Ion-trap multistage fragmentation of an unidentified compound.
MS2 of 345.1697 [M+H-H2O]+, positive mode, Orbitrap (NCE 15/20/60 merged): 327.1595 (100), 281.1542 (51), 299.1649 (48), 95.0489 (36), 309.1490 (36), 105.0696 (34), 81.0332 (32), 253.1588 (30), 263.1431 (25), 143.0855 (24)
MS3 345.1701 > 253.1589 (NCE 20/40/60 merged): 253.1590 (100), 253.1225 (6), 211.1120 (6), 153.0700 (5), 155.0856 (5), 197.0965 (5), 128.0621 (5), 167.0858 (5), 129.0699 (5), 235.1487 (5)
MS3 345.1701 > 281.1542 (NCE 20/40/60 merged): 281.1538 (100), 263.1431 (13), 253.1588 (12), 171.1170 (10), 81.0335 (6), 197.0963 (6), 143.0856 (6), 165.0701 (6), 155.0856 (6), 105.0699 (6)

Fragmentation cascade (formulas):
C20H25O5+ -(C2H4O4)-> C18H21O+
C20H25O5+ -(CH4O3)-> C19H21O2+
Formula: C20H26O6. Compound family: Lipids and lipid-like molecules > Prenol lipids > Terpene lactones. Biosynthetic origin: Terpenoids / Diterpenoids / Colensane and Clerodane diterpenoids. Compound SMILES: CC1CC(O)C2(CO)C(CO)=CCCC2C12CC(c1ccoc1)OC2=O. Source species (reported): Teucrium resupinatum, Teucrium polium, Teucrium botrys, among others.
